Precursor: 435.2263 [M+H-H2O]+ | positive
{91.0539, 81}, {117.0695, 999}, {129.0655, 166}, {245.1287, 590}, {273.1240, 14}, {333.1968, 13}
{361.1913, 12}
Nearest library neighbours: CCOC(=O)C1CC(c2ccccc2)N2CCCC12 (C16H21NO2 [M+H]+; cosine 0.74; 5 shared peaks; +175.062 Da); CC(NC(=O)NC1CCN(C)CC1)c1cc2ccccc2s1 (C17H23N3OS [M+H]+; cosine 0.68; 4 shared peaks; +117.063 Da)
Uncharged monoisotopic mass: 452.2311
What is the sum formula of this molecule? C26H32N2O5
Unsaturation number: 12
What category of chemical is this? Peptidomimetics / Peptoid-peptide hybrids
Connectivity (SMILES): CCOC(=O)C(CCc1ccccc1)NC(C)C(=O)N(CC(=O)O)C1Cc2ccccc2C1
Identity: Delapril
Instrument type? Orbitrap ID-X
CE: NCE 30
